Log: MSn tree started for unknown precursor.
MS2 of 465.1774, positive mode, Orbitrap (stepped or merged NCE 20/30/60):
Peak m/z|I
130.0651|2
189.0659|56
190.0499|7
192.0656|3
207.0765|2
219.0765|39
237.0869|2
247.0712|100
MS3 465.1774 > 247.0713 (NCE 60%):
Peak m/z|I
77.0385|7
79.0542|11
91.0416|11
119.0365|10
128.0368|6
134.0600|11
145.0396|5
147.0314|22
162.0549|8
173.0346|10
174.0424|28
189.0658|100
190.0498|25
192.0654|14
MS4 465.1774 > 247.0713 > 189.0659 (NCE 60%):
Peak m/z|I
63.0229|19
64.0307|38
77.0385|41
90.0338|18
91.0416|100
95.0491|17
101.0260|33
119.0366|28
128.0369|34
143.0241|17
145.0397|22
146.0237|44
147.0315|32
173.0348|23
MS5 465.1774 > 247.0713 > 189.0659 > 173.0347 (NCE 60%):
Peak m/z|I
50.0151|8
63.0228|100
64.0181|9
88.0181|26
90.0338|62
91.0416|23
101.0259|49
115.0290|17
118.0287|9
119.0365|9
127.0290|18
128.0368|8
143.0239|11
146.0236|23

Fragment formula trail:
C24H25N4O6+ -(C12H14N2O2)-> C12H11N2O4+ -(C2H2O2)-> C10H9N2O2+ -(CH4)-> C9H5N2O2+
Which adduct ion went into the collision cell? [M+H]+. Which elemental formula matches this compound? C24H24N4O6. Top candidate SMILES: COC(=O)C(Cc1c[nH]c2ccccc12)NC(=O)Cn1cnc2cc(OC)c(OC)cc2c1=O.
